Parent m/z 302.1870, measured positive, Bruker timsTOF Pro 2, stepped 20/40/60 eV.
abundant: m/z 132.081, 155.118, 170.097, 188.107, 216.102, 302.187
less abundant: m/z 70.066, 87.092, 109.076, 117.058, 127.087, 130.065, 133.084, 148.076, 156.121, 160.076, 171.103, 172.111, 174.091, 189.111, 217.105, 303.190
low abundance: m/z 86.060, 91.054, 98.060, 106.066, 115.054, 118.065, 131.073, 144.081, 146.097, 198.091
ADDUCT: [M+H]+
FORMULA: C17H23N3O2
SMILES: NC1CCN(C(=O)CCCN2C(=O)CCc3ccccc32)C1
NAME: 1-{4-[(3R)-3-aminopyrrolidin-1-yl]-4-oxobutyl}-1,2,3,4-tetrahydroquinolin-2-one
